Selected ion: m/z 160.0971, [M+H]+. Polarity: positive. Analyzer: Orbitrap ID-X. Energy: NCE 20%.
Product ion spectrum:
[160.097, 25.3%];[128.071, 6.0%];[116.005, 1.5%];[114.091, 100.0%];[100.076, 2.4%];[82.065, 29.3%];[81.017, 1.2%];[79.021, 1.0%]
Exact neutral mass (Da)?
159.0895
Assigned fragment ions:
128.071 C6H10NO2+; 114.091 C6H12NO+; 82.065 C5H8N+
What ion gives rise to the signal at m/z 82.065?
C5H8N+
Which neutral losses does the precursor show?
CH4O (methanol) to 128.071; CH2O2 (formic acid (or H2O + CO)) to 114.091
What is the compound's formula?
C7H13NO3
RDBE:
2
Putative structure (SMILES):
COC1CC(C(=O)O)N(C)C1
Compound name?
(2S,4S)-4-Methoxy-1-methylpyrrolidine-2-carboxylic acid
